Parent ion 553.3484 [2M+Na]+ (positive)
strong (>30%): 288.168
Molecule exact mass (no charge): 265.1790. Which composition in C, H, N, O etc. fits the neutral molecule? C14H23N3O2. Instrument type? Bruker timsTOF Pro 2. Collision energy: stepped 20/40/60 eV. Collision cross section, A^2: 244.8.
